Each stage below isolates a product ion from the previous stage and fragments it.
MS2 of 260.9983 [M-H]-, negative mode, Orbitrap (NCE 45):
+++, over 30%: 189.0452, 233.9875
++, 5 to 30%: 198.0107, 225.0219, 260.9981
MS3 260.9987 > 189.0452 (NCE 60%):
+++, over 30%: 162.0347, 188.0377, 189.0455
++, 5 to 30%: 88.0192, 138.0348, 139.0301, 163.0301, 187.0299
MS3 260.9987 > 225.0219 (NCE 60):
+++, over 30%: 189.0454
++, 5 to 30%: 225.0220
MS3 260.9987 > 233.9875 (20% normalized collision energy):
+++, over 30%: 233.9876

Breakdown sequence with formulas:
C13H7Cl2N2- -(Cl2H2)-> C13H5N2-
C13H7Cl2N2- -(ClH)-> C13H6ClN2-
C13H7Cl2N2- -(CHN)-> C12H6Cl2N-
{"formula": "C13H8Cl2N2", "name": "ANI-7", "smiles": "N#CC(=Cc1ccc[nH]1)c1ccc(Cl)c(Cl)c1"}
